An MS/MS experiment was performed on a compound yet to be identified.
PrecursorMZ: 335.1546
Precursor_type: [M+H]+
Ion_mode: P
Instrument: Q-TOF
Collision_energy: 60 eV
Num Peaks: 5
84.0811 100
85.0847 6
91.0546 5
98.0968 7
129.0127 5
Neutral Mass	334.1463
Precursor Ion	C16H23N4O2S+
Fragments	98.0968 C6H12N+, 91.0546 C7H7+, 84.0811 C5H10N+
Formula	C16H22N4O2S
Rdbe	8
Groups	tertiary amine, aniline nitrogen, sulfonamide, benzene ring, pyrrolidine, pyrazole
Smiles	Cn1cc(S(=O)(=O)N(CCN2CCCC2)c2ccccc2)cn1
Name	1-methyl-N-phenyl-N-[2-(pyrrolidin-1-yl)ethyl]-1H-pyrazole-4-sulfonamide
